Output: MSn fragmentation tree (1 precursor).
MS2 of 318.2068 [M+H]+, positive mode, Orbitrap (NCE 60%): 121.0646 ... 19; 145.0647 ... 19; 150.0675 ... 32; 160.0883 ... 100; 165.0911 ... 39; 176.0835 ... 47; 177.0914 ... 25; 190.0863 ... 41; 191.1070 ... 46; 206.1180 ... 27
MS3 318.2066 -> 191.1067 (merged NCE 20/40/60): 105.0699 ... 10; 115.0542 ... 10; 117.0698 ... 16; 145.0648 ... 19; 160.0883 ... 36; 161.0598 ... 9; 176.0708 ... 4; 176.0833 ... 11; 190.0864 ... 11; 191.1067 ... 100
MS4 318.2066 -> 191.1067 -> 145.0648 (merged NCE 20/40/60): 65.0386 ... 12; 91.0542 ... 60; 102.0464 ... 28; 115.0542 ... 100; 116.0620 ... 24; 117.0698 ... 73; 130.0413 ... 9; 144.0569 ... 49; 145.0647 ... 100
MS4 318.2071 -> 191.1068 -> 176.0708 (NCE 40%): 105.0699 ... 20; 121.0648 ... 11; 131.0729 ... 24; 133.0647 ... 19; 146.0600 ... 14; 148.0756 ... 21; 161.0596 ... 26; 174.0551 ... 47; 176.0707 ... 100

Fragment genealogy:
C19H28NO3+ -(C7H13NO)-> C12H15O2+ -(C2H6O)-> C10H9O+
1. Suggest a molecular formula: C19H27NO3
2. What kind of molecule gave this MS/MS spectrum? Organoheterocyclic compounds / Tetrahydroisoquinolines
3. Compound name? Tetrabenazine
4. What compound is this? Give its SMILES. COc1cc2c(cc1OC)C1CC(=O)C(CC(C)C)CN1CC2
